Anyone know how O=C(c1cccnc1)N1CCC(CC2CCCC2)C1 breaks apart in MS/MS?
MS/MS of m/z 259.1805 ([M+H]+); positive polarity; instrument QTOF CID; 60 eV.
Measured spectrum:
productMz=67.054 relInt=4 ion=C5H7+
productMz=77.039 relInt=3 ion=C6H5+
productMz=78.034 relInt=26 ion=C5H4N+
productMz=79.041 relInt=15 ion=C5H5N+
productMz=79.054 relInt=5 ion=C6H7+
productMz=80.050 relInt=100 ion=C5H6N+
productMz=81.070 relInt=8 ion=C6H9+
productMz=91.054 relInt=2 ion=C7H7+
productMz=93.057 relInt=3 ion=C6H7N+
productMz=95.086 relInt=3 ion=C7H11+
productMz=106.029 relInt=2 ion=C6H4NO+
productMz=107.061 relInt=3 ion=C6H7N2+
productMz=108.045 relInt=75 ion=C6H6NO+
productMz=117.045 relInt=2 ion=C7H5N2+
productMz=135.056 relInt=7 ion=C7H7N2O+
CCS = 174.3
